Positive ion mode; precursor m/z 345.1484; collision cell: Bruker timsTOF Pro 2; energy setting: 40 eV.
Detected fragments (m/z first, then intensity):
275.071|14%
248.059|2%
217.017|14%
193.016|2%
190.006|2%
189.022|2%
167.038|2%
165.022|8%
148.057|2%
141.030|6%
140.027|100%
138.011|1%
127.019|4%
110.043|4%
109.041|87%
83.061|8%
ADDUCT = [M+H]+
FORMULA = C18H21ClN4O
SMILES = CCC(CC)n1ncc(C(=O)Nc2ccc(CC#N)cc2Cl)c1C
